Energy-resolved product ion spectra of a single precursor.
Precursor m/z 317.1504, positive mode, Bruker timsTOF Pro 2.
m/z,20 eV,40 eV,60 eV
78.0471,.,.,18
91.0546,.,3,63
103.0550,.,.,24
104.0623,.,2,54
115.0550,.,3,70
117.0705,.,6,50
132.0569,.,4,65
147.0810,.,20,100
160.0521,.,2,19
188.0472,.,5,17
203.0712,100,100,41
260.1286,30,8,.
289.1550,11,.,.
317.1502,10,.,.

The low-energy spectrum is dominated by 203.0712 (C12H11O3+), the high-energy spectrum by 147.0810 (C10H11O+).
Ion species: [M+H]+. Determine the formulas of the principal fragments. 289.1550 C16H21N2O3+; 260.1286 C15H18NO3+; 203.0712 C12H11O3+; 160.0521 C10H8O2+; 147.0810 C10H11O+; 132.0569 C9H8O+; 117.0705 C9H9+; 115.0550 C9H7+. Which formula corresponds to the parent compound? C17H20N2O4. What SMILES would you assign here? COc1cc(C)cc2c(C)c(C(=O)N3CC(=O)NC(C)C3)oc12.
